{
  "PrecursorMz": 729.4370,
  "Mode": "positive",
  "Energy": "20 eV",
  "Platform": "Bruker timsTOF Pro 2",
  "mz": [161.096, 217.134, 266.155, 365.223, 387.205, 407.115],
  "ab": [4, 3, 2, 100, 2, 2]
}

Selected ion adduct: [2M+H]+. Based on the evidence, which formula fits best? C23H28N2O2. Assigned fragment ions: 365.223 C23H29N2O2+; 217.134 C13H17N2O+; 161.096 C11H13O+. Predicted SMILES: CC1(C)Cc2cccc(CNc3cccc(CN4CCCCC4=O)c3)c2O1.
